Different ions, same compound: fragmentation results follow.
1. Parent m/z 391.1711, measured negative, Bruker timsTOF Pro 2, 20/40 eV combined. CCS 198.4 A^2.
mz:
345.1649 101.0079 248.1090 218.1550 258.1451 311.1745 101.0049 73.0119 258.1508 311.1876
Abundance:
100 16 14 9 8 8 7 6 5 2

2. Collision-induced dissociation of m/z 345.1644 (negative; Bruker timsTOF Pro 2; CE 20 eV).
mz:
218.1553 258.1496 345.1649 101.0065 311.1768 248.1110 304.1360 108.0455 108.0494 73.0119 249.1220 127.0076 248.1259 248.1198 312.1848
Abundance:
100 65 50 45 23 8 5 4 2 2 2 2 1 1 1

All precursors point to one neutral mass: 346.1729 from 391.1711 as [M+HCOO]-, 346.1717 from 345.1644 as [M-H]-.
Formula: C19H26N2O2S
Fragments: from the [M-H]- precursor, 248.1110 C14H18NOS-; 218.1553 C14H20NO-; 101.0065 C4H5OS-
Smiles: Cc1cc(CSCC(=O)NC(C)c2ccc(CC(C)C)cc2)on1
Name: 2-{[(3-methyl-1,2-oxazol-5-yl)methyl]sulfanyl}-N-{1-[4-(2-methylpropyl)phenyl]ethyl}acetamide
